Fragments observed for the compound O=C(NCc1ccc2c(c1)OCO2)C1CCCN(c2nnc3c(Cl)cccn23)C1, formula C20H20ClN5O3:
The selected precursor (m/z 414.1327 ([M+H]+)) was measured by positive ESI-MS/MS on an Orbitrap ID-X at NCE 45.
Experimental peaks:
Mass	I
94.0646	7
135.0435	100
170.0112	4
263.0693	52
